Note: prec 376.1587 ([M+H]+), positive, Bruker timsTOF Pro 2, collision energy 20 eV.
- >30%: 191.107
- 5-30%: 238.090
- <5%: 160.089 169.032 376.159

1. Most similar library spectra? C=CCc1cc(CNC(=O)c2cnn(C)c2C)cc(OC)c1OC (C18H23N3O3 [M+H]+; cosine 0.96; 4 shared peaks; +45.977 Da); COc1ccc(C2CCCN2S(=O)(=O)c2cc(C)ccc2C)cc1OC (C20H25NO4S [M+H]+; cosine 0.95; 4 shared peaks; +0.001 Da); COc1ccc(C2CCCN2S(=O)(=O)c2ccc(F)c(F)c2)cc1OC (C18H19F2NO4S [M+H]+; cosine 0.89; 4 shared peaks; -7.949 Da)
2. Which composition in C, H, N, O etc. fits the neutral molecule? C20H25NO4S
3. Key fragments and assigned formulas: 238.090 C12H16NO2S+, 191.107 C12H15O2+, 169.032 C8H9O2S+
4. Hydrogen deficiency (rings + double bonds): 9
5. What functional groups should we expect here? methoxy; sulfonamide; benzene ring; pyrrolidine
6. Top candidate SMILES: COc1ccc(C2CCCN2S(=O)(=O)c2ccc(C)cc2C)cc1OC
